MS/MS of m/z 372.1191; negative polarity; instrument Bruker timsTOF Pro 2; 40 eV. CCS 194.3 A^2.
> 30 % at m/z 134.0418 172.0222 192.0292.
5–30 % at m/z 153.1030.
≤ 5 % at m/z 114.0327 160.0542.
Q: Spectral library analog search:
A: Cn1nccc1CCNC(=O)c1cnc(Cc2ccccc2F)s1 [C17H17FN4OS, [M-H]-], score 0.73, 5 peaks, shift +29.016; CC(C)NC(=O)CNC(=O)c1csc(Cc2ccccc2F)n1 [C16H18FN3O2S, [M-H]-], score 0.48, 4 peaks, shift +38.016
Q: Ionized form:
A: [M-H]-
Q: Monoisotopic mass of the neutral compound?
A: 373.1260
Q: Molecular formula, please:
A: C19H20FN3O2S
Q: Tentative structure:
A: O=C(NC1CC1)C1CCCN1C(=O)c1cnc(Cc2ccccc2F)s1
